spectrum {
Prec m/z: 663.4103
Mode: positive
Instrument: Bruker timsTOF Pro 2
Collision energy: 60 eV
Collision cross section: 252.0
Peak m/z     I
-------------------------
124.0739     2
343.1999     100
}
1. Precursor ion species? [2M+Na]+
2. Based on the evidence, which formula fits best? C18H28N2O3
3. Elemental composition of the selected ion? C36H56N4NaO6+
4. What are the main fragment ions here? 343.1999 C18H28N2NaO3+
5. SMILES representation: CC(C)(C)c1ccccc1OCCNC(=O)N1CCC(O)CC1
